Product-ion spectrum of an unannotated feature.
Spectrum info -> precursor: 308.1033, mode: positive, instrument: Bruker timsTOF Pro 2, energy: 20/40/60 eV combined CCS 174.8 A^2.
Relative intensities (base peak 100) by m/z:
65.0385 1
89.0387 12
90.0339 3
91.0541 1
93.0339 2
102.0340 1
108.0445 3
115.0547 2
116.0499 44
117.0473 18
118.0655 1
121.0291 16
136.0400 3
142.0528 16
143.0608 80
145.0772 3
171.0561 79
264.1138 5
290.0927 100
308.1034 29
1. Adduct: [M+H]+
2. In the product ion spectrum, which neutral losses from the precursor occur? H2O (water) to 290.0927
3. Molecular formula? C17H13N3O3
4. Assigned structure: O=C(O)c1ccc(NC(=O)c2cccc(-n3cccn3)c2)cc1
5. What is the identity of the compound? 4-[3-(1H-pyrazol-1-yl)benzamido]benzoic acid
